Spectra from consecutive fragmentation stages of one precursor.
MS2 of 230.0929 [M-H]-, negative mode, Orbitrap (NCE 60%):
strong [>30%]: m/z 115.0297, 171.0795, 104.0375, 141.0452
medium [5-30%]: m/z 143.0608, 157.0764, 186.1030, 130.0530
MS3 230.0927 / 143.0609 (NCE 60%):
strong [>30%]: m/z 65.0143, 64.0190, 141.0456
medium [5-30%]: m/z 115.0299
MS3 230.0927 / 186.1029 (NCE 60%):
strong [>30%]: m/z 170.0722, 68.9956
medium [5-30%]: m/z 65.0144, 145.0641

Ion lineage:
C12H12N3O2-, minus C3H5NO2 gives C9H7N2-
C12H12N3O2-, minus CO2 gives C11H12N3-
FORMULA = C12H13N3O2
SMILES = Cc1nn(C)c2nc(C3CC3)cc(C(=O)O)c12
NAME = 6-cyclopropyl-1,3-dimethyl-1H-pyrazolo[3,4-b]pyridine-4-carboxylic acid
